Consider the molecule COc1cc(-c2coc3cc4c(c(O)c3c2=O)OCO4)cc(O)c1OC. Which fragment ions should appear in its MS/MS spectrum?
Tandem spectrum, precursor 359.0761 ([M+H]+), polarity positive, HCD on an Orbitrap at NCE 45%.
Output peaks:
164.0466 19
181.0130 30
241.0494 31
256.0365 30
270.0522 92
284.0317 31
298.0471 57
299.0550 81
326.0419 100
343.0444 24
344.0525 23
359.0755 54
